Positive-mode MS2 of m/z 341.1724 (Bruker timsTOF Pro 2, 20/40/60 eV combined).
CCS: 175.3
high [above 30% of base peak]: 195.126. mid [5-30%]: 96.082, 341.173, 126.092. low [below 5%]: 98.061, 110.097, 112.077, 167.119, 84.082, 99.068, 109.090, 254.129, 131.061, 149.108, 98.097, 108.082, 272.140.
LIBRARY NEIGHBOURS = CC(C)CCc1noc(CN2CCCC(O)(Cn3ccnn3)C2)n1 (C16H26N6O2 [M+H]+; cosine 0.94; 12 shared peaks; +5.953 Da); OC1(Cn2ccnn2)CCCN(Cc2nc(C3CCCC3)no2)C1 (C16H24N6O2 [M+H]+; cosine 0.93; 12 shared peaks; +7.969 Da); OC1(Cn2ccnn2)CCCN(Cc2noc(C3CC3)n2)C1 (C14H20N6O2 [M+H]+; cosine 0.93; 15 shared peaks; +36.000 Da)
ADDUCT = [M+H]+
FORMULA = C17H20N6O2
FRAGMENTS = 195.126 C9H15N4O+; 126.092 C7H12NO+; 96.082 C6H10N+
GROUPS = alcohol; tertiary amine; benzene ring; piperidine
SMILES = OC1(Cn2ccnn2)CCCN(Cc2nc(-c3ccccc3)no2)C1
NAME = 1-[(3-phenyl-1,2,4-oxadiazol-5-yl)methyl]-3-[(1H-1,2,3-triazol-1-yl)methyl]piperidin-3-ol
